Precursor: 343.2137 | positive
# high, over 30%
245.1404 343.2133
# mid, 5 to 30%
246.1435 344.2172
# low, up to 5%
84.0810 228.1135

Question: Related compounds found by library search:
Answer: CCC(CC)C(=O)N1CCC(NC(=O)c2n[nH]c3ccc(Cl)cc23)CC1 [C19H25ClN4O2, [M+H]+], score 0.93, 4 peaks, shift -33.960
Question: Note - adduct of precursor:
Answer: [M+H]+
Question: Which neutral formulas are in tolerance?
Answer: C19H26N4O2 (+2.5 ppm), C18H30O6 (+6.4 ppm), C16H32F2O3S (+7.0 ppm), C16H27F5N2 (-8.8 ppm), C12H31N4O5P (+9.4 ppm); 33 CHNOPSFCl formulas within 10 ppm
Question: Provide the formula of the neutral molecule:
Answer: C19H26N4O2
Question: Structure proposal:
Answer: N(C(=O)c1n[nH]c2ccccc12)C1CCN(C(=O)C(CC)CC)CC1
Question: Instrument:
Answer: Bruker timsTOF Pro 2
Question: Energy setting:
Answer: 20 eV
Question: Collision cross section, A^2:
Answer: 186.6
